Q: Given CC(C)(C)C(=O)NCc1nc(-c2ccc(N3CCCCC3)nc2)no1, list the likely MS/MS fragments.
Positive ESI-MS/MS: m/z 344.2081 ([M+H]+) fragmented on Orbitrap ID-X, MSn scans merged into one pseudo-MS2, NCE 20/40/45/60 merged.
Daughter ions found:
76.0181 20 C5H2N+
103.0290 12 C6H3N2+
121.0396 27
132.0555 55 C7H6N3+
158.0712 20
186.1025 44
188.1182 100
344.2079 53 C18H26N5O2+
